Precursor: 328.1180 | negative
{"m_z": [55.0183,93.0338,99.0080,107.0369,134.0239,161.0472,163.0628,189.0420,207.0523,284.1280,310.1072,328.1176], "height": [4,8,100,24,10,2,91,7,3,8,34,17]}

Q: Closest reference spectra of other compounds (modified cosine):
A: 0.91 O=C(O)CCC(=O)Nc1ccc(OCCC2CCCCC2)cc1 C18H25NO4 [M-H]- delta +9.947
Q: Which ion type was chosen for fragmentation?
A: [M-H]-
Q: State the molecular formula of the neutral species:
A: C18H19NO5
Q: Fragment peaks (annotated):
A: 310.1072 C18H16NO4-; 284.1280 C17H18NO3-; 189.0420 C10H7NO3-; 134.0239 C7H4NO2-; 107.0369 C6H5NO-; 99.0080 C4H3O3-; 93.0338 C6H5O-; 55.0183 C3H3O-
Q: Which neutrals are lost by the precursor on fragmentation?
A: H2O (water) to 310.1072, CO2 (carbon dioxide) to 284.1280
Q: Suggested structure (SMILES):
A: O=C(O)CCC(=O)Nc1ccc(OCCOc2ccccc2)cc1
Q: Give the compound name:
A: 4-oxo-4-[4-(2-phenoxyethoxy)anilino]butanoic acid
Q: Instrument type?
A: Orbitrap ID-X
Q: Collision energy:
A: 30% (normalized)
